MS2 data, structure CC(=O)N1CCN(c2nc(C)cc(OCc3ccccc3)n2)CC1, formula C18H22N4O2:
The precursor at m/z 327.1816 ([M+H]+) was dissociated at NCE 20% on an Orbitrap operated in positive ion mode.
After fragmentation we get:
5–30 %: m/z 235.119	285.172
> 30 %: m/z 91.054	327.182
